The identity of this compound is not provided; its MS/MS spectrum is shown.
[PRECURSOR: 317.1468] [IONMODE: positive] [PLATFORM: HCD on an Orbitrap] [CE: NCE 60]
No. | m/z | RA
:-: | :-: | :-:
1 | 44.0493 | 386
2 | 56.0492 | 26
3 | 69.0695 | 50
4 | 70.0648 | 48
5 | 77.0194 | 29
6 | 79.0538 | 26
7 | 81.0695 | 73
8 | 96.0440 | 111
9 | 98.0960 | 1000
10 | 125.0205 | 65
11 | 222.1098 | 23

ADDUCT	[M+H]+
PRECURSOR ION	C15H20F3N2O2+
FORMULA	C15H19F3N2O2
RDBE	6
GROUPS	amide; pyridine; piperidine; trifluoromethyl
SMILES	O=C(CCC(F)(F)F)N1CCCC(COc2ccncc2)C1
